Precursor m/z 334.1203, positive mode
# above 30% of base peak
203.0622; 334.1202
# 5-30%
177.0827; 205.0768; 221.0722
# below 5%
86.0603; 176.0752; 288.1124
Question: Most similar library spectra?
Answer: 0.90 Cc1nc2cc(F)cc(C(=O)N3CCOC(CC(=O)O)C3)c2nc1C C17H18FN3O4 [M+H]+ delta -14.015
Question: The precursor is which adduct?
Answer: [M+H]+
Question: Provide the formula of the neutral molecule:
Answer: C16H16FN3O4
Question: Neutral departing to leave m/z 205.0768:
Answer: C5H7NO3
Question: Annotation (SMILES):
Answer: Cc1nc2cc(F)cc(C(=O)N3CCOC(C(=O)O)C3)c2nc1C
Question: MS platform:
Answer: Bruker timsTOF Pro 2
Question: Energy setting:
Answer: 20 eV
Question: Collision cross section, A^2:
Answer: 169.5
